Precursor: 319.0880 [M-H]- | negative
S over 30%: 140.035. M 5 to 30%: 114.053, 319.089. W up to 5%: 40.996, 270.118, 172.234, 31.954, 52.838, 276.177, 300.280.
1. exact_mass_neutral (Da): 320.0943
2. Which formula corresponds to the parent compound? C14H16N4O3S
3. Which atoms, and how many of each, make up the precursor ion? C14H15N4O3S-
4. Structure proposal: O=C(Nc1ccnn1Cc1cccs1)NC1CC(C(=O)O)C1
5. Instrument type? Bruker timsTOF Pro 2
6. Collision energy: stepped 20/40/60 eV
7. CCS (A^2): 193.9
